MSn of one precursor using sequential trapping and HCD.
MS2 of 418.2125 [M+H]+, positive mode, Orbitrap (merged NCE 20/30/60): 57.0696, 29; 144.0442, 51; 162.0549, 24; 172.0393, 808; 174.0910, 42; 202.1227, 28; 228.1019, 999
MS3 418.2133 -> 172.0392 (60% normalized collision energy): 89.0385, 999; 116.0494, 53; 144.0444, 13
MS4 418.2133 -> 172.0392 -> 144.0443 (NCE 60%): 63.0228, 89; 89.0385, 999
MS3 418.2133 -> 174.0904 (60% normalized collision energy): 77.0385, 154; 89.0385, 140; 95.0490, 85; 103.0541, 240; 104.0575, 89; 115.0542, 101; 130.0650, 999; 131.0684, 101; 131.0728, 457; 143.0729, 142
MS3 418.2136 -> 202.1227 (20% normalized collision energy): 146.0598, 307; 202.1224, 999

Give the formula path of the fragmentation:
C25H28N3O3+ -(C15H22N2O)-> C10H6NO2+ -(CO)-> C9H6NO+
C25H28N3O3+ -(C14H16N2O2)-> C11H12NO+
C25H28N3O3+ -(C12H12N2O2)-> C13H16NO+
Give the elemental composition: C25H27N3O3. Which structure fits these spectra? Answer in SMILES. COc1ccc2[nH]cc(CCNC(=O)c3cn(CC(C)C)c(=O)c4ccccc34)c2c1.
